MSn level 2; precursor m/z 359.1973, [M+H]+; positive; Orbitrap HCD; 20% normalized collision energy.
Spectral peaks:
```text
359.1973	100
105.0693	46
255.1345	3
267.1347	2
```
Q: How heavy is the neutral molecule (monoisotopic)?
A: 358.1906
Q: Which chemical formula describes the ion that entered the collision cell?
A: C21H23N6+
Q: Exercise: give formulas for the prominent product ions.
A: 105.0693 C8H9+
Q: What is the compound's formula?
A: C21H22N6
Q: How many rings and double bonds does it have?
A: 14
Q: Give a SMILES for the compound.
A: Cc1ccc(CNc2nc(Nc3ccc(C)cc3)c3cnn(C)c3n2)cc1
